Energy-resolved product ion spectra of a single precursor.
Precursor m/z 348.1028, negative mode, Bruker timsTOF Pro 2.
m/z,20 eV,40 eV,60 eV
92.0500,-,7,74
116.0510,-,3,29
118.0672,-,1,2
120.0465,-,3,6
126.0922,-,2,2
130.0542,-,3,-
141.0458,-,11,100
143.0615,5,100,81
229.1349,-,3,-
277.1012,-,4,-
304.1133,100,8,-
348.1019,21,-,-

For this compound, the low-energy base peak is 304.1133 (C15H18N3O2S-) and the high-energy base peak is 141.0458 (C9H5N2-).
ADDUCT: [M-H]-
FRAGMENTS: 304.1133 C15H18N3O2S-; 143.0615 C9H7N2-; 141.0458 C9H5N2-; 92.0500 C6H6N-
FORMULA: C16H19N3O4S
NAME: 2-{1-[(1-phenyl-1H-pyrazol-4-yl)sulfonyl]piperidin-2-yl}acetic acid
SMILES: c1cccc(-n2cc(S(=O)(=O)N3CCCCC3CC(=O)O)cn2)c1
